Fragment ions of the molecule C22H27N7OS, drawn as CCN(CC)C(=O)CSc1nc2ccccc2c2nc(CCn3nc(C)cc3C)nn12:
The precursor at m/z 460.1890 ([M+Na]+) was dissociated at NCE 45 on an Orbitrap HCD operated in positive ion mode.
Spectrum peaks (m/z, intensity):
219.064 50
315.133 100
364.120 26
